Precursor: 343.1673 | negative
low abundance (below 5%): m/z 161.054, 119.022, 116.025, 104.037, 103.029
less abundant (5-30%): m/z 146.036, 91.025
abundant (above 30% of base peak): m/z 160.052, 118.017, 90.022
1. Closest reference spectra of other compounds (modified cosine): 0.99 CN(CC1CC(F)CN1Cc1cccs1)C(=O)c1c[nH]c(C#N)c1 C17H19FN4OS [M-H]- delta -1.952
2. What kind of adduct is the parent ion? [M-H]-
3. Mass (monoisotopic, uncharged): 344.1761
4. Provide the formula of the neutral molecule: C17H21FN6O
5. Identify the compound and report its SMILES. c1cnc(CN2CC(F)CC2CN(C)C(=O)c2c[nH]c(C#N)c2)n1C
6. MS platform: Bruker timsTOF Pro 2
7. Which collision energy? 60 eV
8. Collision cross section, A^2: 191.3
